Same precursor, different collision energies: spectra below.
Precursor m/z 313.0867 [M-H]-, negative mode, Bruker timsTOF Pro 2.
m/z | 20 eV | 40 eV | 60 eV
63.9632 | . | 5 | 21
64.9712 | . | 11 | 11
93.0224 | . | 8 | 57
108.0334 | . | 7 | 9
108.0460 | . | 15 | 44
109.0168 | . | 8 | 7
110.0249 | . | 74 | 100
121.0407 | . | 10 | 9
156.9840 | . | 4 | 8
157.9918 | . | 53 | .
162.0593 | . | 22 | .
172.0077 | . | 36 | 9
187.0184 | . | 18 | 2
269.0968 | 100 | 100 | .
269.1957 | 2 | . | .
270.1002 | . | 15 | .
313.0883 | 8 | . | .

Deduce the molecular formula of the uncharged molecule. C13H18N2O5S
Which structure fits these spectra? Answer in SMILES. c1c(OC)cncc1S(=O)(=O)N1CCCCC1CC(=O)O
Identity: 2-{1-[(5-methoxypyridin-3-yl)sulfonyl]piperidin-2-yl}acetic acid
